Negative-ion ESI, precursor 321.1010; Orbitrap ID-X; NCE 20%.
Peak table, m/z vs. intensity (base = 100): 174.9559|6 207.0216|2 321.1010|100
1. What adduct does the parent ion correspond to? [M-H]-
2. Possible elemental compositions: C16H19ClN2O3 (-0.4 ppm), C10H20ClN6O2P (+2.8 ppm), C14H23FO3S2 (+3.1 ppm), C12H20F2N4S2 (-4.6 ppm); 28 CHNOPSFCl formulas within 5 ppm
3. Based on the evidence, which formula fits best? C16H19ClN2O3
4. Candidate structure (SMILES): CC(=O)C1=C(O)C(=O)N(CCN(C)C)C1c1ccc(Cl)cc1
